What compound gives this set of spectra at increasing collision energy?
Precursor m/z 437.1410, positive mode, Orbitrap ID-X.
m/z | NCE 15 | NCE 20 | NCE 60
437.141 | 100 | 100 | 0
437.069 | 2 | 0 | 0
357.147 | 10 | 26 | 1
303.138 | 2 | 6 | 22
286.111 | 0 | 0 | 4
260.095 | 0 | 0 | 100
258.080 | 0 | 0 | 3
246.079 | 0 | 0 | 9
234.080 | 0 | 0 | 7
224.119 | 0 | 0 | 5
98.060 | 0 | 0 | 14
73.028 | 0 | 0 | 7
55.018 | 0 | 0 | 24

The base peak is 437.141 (C20H26ClN4O3S+) when the collision energy is low and 260.095 (C14H15ClN3+) when it is high.
State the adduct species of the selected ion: [M+H]+
What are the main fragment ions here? 357.147 C19H22ClN4O+, 303.138 C16H20ClN4+, 260.095 C14H15ClN3+, 98.060 C5H8NO+, 55.018 C3H3O+
Provide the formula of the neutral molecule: C20H25ClN4O3S
SMILES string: Cc1cnc(-c2cc(N3CCN(C(=O)CCS(C)(=O)=O)CC3)ncc2Cl)c(C)c1
